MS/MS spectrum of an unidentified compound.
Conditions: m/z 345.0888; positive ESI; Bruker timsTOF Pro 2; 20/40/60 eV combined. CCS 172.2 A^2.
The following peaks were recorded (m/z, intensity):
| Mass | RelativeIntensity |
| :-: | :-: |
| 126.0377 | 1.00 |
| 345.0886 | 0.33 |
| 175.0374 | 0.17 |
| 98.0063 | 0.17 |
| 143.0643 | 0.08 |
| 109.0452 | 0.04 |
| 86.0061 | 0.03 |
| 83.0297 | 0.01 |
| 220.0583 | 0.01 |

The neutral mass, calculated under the [M+H]+ assumption, is 345.0888 - 1.0073 = 344.0815 Da.
Taking C15H15F3N2O2S from the 109 candidates at 10 ppm (+2.6 ppm error, RDBE 8).
Peak-by-peak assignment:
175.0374 C8H6F3O+, loss of C7H10N2OS
143.0643 C6H11N2S+, loss of C9H5F3O2
126.0377 C6H8NS+, loss of C9H8F3NO2
98.0063 C4H4NS+, loss of C11H12F3NO2
86.0061 C3H4NS+, loss of C12H12F3NO2
Identified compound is N-[1-(1,3-thiazol-2-yl)propyl]-2-[3-(trifluoromethoxy)phenyl]acetamide; C15H15F3N2O2S; c1cnc(C(CC)NC(=O)Cc2cccc(OC(F)(F)F)c2)s1
Caveat: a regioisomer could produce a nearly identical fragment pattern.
